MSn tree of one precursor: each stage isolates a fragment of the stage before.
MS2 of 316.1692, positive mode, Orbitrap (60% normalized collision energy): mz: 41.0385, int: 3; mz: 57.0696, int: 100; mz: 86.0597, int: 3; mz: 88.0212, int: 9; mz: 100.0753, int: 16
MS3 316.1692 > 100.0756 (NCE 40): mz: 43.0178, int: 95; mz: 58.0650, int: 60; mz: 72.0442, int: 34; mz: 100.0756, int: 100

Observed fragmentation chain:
C14H26N3O3S+ -(C9H16N2O2S)-> C5H10NO+
By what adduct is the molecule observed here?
[M+H]+
Empirical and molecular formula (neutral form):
C14H25N3O3S
Structure, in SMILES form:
CC(=O)NCCCNC(=O)C1CSCN1C(=O)C(C)(C)C
